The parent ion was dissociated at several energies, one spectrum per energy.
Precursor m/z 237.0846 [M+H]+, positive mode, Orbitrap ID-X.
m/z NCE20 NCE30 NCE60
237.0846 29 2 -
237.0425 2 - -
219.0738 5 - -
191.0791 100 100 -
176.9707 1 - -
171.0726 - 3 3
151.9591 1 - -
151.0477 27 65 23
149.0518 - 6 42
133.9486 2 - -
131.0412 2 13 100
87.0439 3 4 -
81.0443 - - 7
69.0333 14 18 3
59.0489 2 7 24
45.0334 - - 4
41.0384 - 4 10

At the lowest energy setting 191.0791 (C8H10F3N2+) is the base peak; at the highest, 131.0412 (C5H5F2N2+) is.
What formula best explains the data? C9H11F3N2O2
Annotation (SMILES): Cc1cn(C(C)(C)C(=O)O)nc1C(F)(F)F
